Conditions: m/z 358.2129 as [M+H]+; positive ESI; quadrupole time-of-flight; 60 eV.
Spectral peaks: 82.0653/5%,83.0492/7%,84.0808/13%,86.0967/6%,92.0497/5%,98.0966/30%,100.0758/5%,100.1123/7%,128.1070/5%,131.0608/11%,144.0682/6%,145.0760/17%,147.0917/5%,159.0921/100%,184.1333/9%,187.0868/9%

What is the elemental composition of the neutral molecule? C20H27N3O3. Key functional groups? amide, benzene ring, morpholine, imidazole. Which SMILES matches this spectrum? CCc1nc2ccccc2n1CC(=O)N1CC(C)(C)OC2(CCOC2)C1.
